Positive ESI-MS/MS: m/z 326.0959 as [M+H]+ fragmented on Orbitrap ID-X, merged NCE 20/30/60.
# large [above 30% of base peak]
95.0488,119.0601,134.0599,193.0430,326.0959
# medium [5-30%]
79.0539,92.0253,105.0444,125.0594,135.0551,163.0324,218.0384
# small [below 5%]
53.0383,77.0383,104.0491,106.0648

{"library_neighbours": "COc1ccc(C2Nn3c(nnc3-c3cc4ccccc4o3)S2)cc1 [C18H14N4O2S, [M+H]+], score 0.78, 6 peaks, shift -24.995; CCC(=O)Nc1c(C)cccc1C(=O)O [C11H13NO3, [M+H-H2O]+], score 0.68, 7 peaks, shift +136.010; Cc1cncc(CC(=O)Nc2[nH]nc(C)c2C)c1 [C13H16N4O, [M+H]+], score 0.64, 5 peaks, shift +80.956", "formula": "C17H15N3O2S", "fragments": "218.0384 C10H8N3OS+, 193.0430 C9H9N2OS+, 134.0599 C8H8NO+, 119.0601 C7H7N2+, 95.0488 C6H7O+", "smiles": "c1(C=NN=C2SCC(=O)N2c2ccccc2)ccc(OC)cc1"}
